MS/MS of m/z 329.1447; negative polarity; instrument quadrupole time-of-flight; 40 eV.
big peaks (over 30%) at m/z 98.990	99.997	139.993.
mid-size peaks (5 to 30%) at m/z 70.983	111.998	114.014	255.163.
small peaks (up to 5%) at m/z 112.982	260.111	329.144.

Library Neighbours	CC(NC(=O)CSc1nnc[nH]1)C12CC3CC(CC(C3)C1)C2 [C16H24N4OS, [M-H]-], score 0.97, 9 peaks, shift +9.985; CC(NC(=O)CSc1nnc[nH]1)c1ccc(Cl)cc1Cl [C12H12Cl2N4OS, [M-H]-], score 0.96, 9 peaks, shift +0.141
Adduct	[M-H]-
Neutral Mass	330.1514
Formula	C17H22N4OS
Groups	amide, thioether, benzene ring
Smiles	c1cccc(CC2CCCCC2NC(=O)CSc2nnc[nH]2)c1
